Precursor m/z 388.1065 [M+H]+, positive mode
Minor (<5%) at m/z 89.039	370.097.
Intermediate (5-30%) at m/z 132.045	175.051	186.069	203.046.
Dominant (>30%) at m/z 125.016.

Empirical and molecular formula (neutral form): C19H18ClN3O4. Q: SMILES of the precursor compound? O=C(Cn1c(=O)[nH]c(=O)c2ccccc21)N(CCO)Cc1ccc(Cl)cc1. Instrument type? Bruker timsTOF Pro 2. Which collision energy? 20/40/60 eV combined. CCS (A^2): 189.6.
